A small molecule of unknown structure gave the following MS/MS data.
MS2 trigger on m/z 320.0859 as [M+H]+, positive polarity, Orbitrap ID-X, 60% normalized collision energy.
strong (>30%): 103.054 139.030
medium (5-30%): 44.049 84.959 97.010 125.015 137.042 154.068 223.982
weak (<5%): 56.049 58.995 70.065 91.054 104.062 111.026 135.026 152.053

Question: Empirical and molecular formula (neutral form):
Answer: C17H18ClNOS
Question: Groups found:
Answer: amide; benzene ring; pyrrolidine; thiophene; aryl chloride
Question: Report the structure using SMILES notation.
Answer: O=C(CCc1cccc(Cl)c1)N1CCC(c2ccsc2)C1
